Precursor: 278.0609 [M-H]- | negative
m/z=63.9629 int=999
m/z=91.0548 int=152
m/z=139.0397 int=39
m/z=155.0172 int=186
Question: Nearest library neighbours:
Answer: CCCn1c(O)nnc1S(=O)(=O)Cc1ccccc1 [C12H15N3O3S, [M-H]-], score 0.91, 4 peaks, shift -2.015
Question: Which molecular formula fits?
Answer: C12H13N3O3S
Question: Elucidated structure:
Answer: C=CCn1c(S(=O)(=O)Cc2ccccc2)n[nH]c1=O
Question: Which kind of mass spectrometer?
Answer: Bruker timsTOF Pro 2
Question: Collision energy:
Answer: 40 eV
Question: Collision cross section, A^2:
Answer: 158.4
